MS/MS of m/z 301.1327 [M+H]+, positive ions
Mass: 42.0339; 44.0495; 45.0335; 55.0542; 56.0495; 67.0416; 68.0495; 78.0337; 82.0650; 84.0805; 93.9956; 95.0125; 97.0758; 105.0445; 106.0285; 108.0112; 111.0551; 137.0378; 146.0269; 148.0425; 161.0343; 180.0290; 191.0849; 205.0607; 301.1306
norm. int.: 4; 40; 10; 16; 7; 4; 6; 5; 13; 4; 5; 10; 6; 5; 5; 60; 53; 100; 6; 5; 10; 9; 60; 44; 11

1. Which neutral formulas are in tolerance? C12H20N4O3S (-0.6 ppm), C10H22FN2O5P (+1.3 ppm), C15H16F4N2 (+1.5 ppm), C12H18ClFN6 (-3.8 ppm); 18 CHNOPSFCl formulas within 5 ppm
2. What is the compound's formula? C12H20N4O3S
3. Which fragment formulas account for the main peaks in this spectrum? 191.0849 C7H15N2O2S+, 137.0378 C3H9N2O2S+, 108.0112 C2H6NO2S+
4. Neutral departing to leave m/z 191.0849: C5H6N2O
5. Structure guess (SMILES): Cc1cnc(OC2CCN(S(=O)(=O)N(C)C)CC2)nc1
6. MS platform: Orbitrap ID-X, MSn scans merged into one pseudo-MS2
7. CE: NCE 15/20/30/40/60 merged
